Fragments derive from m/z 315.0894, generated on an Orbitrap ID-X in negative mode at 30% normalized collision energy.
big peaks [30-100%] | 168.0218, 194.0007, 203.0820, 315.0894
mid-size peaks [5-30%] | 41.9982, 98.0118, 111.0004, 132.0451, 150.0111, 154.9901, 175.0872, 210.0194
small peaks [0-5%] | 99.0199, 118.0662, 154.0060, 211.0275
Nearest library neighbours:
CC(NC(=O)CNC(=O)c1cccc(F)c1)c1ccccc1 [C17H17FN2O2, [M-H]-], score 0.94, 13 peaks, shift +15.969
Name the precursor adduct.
[M-H]-
So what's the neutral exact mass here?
316.0979
Molecular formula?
C17H17ClN2O2
Does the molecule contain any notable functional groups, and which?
amide, benzene ring, aryl chloride
Putative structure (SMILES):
CC(NC(=O)CNC(=O)c1cccc(Cl)c1)c1ccccc1
